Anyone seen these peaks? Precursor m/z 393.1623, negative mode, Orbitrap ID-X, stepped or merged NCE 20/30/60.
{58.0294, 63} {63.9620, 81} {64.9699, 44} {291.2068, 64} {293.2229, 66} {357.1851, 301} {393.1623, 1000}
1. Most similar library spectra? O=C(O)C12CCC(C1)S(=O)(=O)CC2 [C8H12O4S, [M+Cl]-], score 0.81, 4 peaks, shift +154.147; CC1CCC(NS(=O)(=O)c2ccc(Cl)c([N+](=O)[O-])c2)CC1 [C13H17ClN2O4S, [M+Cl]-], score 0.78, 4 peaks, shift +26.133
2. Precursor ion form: [M+Cl]-
3. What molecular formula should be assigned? C17H30N2O4S
4. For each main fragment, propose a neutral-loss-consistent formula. 357.1851 C17H29N2O4S-, 293.2229 C17H29N2O2-, 291.2068 C17H27N2O2-, 64.9699 HO2S-, 63.9620 O2S-, 58.0294 C2H4NO-
5. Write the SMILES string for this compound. CC(=O)N1CC2(C1)C(C(=O)NC(C)(C)CC(C)(C)C)CCS2(=O)=O
6. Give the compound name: 2-acetyl-5,5-dioxo-N-(2,4,4-trimethylpentan-2-yl)-5lambda6-thia-2-azaspiro[3.4]octane-8-carboxamide
